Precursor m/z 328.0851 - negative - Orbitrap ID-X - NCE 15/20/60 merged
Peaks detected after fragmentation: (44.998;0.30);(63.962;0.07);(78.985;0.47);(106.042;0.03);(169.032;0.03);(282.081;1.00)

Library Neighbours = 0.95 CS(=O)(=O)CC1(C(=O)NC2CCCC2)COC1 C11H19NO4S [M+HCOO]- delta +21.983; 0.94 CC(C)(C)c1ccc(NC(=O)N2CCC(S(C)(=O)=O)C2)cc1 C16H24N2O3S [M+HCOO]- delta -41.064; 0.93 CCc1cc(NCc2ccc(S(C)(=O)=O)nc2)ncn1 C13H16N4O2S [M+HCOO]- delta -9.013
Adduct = [M+HCOO]-
Candidate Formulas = C8H18ClN5O2S (-0.3 ppm), C16H14ClN3 (-2.6 ppm), C13H17NO4S (-3.3 ppm), C11H11F2N5O2 (-4.2 ppm); 13 CHNOPSFCl formulas within 5 ppm
Formula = C13H17NO4S
Smiles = O=S(C)(=O)c1cc(C(=O)NC2CCOC2)ccc1C
